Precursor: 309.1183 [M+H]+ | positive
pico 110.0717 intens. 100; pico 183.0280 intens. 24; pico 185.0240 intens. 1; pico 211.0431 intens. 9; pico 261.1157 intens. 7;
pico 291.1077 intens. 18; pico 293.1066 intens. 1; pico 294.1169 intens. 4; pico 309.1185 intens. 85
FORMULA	C14H17FN4OS
FRAGMENTS	291.1077 C14H16FN4S+, 183.0280 C9H8FOS+, 110.0717 C5H8N3+
SMILES	CSCc1cc(C(=O)NCCc2nncn2C)ccc1F
INSTRUMENT	Bruker timsTOF Pro 2
COLLISION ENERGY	20 eV
CCS	177.3
